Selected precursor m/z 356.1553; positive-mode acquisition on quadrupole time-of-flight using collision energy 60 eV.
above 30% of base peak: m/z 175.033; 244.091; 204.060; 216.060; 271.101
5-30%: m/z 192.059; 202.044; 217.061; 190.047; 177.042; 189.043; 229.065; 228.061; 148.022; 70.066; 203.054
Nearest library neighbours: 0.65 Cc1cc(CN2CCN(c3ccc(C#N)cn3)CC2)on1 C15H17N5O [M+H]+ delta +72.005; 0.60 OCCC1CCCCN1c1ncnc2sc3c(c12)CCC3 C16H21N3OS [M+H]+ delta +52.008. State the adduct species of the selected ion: [M+H]+. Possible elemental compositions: C15H28ClFNO3P (+0.2 ppm), C10H23ClFN9S (+3.0 ppm), C18H21N5OS (+3.8 ppm); 58 CHNOPSFCl formulas within 10 ppm. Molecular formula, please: C18H21N5OS. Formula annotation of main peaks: 244.091 C13H14N3S+, 216.060 C11H10N3S+, 204.060 C10H10N3S+, 192.059 C9H10N3S+, 175.033 C9H7N2S+. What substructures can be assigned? pyrrolidine; thiophene; pyrimidine. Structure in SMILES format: CC(C)c1nc(C2CCCN2c2ncnc3sc4c(c23)CCC4)no1.
